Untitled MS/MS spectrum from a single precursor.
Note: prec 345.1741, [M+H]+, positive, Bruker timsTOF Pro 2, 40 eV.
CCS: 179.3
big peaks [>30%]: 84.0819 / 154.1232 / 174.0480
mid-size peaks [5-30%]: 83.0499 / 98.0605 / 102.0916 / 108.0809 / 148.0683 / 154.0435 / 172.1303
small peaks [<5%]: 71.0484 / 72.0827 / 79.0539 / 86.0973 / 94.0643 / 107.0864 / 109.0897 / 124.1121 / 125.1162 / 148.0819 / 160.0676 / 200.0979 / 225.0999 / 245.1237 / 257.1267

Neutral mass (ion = [M+H]+): 345.1741 - 1.0073 = 344.1668 Da.
With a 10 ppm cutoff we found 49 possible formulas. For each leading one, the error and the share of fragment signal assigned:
C10H20N10O4 -0.2 ppm, 99%
C16H26FN2O3P +0.9 ppm, 96%
C15H22F2N4O3 +2.4 ppm, 99%
C18H21FN4O2 +5.7 ppm, 98%
Equal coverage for C15H22F2N4O3 and C10H20N10O4 in the MS/MS; the formula we report is C15H22F2N4O3 (+2.4 ppm, RDBE 6).
Diagnostic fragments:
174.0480 C6H6F2N3O+, loss of C9H17NO2
154.1232 C9H16NO+, loss of C6H7F2N3O2
98.0605 C5H8NO+, loss of C10H15F2N3O2
84.0819 C5H10N+, loss of C10H13F2N3O3
83.0499 C5H7O+, loss of C10H16F2N4O2
Note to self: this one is C1COCC12CN(C(=O)Nc1ccn(CC(F)F)n1)CC(C)(C)O2, C15H22F2N4O3.
